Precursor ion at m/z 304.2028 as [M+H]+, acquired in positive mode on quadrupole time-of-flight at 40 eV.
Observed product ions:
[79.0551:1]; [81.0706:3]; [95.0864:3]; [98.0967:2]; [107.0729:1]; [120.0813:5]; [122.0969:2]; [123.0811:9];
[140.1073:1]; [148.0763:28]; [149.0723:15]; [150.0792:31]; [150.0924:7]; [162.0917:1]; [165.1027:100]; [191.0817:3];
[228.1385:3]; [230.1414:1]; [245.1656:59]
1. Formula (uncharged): C17H25N3O2
2. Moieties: amide; pyridine
3. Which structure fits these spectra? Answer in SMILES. CC(C)c1ccc(C(=O)NC2(CC(N)=O)CCCCC2)cn1
